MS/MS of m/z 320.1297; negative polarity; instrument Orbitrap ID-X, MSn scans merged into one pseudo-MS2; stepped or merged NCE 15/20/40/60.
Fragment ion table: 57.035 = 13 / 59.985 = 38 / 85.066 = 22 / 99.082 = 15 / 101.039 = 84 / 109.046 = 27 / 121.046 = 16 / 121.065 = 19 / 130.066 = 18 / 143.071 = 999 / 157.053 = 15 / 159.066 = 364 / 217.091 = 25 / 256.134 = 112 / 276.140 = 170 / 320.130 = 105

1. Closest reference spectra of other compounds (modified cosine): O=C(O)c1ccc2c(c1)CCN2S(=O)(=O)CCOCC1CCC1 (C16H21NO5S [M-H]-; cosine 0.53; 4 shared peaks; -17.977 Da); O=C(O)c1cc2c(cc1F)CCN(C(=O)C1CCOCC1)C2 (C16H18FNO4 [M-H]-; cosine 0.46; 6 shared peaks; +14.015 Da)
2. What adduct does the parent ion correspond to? [M-H]-
3. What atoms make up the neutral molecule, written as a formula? C17H20FNO4
4. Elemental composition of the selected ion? C17H19FNO4-
5. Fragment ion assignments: 276.140 C16H19FNO2-, 256.134 C16H18NO2-, 101.039 C8H5-
6. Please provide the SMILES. CC1(C(=O)N2CCc3cc(F)c(C(=O)O)cc3C2)CCCOC1
